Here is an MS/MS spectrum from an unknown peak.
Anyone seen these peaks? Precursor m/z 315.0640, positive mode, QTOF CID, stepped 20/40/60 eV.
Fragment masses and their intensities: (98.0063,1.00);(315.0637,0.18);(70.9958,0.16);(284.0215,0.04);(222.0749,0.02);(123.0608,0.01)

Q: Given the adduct [M+H]+, what is the neutral mass? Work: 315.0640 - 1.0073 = 314.0567 Da.
Got 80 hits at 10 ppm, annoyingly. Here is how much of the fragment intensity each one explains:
C10H16F2N2O3S2 -1.0 ppm, 100%
C9H12F2N2O8 +1.8 ppm, 100%
C13H15FN2O2S2 +2.6 ppm, 100%
While C13H15FN2O2S2 and C9H12F2N2O8 explain an equal share of the peaks, the assignment goes to C13H15FN2O2S2 (+2.6 ppm, RDBE 7).
Working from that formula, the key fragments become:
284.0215 C12H11FNO2S2+, loss of methylamine (CH5N)
98.0063 C4H4NS+, loss of C9H12FNO2S
Bond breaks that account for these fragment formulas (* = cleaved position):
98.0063 *Cc1cscn1
Spectrum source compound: Cc1cc(S(=O)(=O)N(C)Cc2cscn2)cc(C)c1F, C13H15FN2O2S2.
